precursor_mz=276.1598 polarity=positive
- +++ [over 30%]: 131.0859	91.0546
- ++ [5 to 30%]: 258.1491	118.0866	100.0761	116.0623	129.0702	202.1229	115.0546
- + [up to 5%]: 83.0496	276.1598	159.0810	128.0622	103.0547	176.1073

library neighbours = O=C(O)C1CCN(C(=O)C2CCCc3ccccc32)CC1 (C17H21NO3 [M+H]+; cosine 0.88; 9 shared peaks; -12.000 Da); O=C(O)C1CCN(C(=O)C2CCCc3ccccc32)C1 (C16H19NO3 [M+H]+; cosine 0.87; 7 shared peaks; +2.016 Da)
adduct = [M+H]+
candidate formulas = C16H21NO3 (+1.4 ppm), C14H23F2NS (+2.2 ppm), C14H18FN5 (-7.6 ppm); 9 CHNOPSFCl formulas within 10 ppm
formula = C16H21NO3
fragments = 258.1491 C16H20NO2+; 131.0859 C10H11+; 91.0546 C7H7+
groups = carboxylic acid; amide; benzene ring
smiles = c12ccccc1CC(C(=O)NC(C)C(C)C(=O)O)CC2
name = 2-methyl-3-[(1,2,3,4-tetrahydronaphthalen-2-yl)formamido]butanoic acid
instrument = Bruker timsTOF Pro 2
collision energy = stepped 20/40/60 eV
ccs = 161.4
